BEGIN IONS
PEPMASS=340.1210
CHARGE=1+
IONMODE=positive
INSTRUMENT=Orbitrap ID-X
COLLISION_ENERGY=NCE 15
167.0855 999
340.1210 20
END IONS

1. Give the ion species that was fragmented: [M+H]+
2. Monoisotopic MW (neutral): 339.1138
3. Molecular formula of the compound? C19H18ClN3O
4. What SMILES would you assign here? Cc1c(Cl)c(C(=O)NC(c2ccccc2)c2ccccc2)nn1C
5. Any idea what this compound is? N-benzhydryl-4-chloro-1,5-dimethylpyrazole-3-carboxamide
